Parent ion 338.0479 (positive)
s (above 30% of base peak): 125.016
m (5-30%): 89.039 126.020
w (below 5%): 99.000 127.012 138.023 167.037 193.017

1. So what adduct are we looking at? [M+H]+
2. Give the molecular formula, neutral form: C13H12ClN5O2S
3. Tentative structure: CS(=O)c1nncn1Cc1nc(Cc2cccc(Cl)c2)no1
4. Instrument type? Bruker timsTOF Pro 2
5. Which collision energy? 40 eV
6. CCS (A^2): 169.1
